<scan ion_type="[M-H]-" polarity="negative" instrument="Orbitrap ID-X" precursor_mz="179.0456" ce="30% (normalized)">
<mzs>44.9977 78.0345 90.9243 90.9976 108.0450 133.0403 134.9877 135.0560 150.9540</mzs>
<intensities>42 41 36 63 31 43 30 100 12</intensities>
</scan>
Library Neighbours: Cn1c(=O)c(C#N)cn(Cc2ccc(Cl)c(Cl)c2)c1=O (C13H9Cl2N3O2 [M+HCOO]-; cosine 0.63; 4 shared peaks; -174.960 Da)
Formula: C8H8N2O3
Fragments: 135.0560 C7H7N2O-; 133.0403 C7H5N2O-; 44.9977 CHO2-
Smiles: O=C(O)CNC(=O)c1cccnc1
Name: Nicotinuric acid
